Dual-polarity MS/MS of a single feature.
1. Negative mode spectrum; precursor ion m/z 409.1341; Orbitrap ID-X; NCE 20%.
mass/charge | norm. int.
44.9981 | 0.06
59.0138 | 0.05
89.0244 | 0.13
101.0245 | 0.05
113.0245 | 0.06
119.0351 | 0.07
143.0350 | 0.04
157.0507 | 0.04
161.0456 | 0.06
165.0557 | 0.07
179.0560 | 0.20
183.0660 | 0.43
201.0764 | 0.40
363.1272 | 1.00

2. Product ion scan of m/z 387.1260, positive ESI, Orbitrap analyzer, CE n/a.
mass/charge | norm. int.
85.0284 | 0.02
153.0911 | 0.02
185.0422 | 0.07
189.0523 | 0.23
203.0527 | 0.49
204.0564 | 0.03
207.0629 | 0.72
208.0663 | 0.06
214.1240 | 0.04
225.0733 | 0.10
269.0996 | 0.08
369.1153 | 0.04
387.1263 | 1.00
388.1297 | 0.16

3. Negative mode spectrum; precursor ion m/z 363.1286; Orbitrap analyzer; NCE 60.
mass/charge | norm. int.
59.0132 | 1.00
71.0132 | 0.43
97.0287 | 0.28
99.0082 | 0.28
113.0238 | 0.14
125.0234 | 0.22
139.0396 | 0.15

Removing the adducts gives 364.1359 from 409.1341 as [M+HCOO]-; 364.1368 from 387.1260 as [M+Na]+; 364.1359 from 363.1286 as [M-H]-.
Question: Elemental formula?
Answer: C15H24O10
Question: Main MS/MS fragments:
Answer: from the [M+HCOO]- precursor, 201.0764 C9H13O5-, 183.0660 C9H11O4-, 179.0560 C6H11O6-, 119.0351 C4H7O4-, 89.0244 C3H5O3-
Question: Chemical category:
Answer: Lipids and lipid-like molecules > Prenol lipids > Terpene glycosides
Question: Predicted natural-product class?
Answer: Terpenoids > Monoterpenoids > Iridoids monoterpenoids
Question: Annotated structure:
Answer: CC1(O)CC(O)C2(O)C=COC(OC3OC(CO)C(O)C(O)C3O)C12
Question: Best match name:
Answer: Harpagide
Question: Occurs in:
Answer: Scrophularia ningpoensis, Harpagophytum procumbens, Ajuga reptans, Ajuga decumbens, among others
